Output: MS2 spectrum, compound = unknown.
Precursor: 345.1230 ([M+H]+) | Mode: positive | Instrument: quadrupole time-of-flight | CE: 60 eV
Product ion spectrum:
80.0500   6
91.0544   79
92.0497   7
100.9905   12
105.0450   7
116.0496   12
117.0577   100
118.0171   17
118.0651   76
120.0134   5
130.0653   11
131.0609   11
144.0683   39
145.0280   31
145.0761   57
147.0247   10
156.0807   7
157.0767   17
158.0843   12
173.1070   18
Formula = C16H17ClN6O
Groups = lactam, aniline nitrogen, pyridine, pyrimidine, aryl chloride
Smiles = c1cncc(C2C(Nc3ncnc(N)c3Cl)CC(=O)N2C2CC2)c1
